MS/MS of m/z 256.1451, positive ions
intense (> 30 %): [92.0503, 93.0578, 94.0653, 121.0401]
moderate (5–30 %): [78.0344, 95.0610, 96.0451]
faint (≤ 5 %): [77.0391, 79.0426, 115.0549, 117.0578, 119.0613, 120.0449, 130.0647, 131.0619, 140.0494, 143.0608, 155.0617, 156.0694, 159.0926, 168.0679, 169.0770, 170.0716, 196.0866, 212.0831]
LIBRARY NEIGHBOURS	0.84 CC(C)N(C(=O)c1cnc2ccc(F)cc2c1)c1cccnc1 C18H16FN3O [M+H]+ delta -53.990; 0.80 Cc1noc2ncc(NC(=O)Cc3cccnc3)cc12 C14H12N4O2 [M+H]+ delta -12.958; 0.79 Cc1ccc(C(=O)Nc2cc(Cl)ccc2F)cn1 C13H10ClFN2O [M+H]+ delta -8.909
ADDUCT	[M+H]+
NEUTRAL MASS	255.1372
FORMULA	C15H17N3O
SMILES	c1ccc(N(C(=O)c2cncc(C)c2)C(C)C)cn1
INSTRUMENT	Bruker timsTOF Pro 2
COLLISION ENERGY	60 eV
CCS	160.7
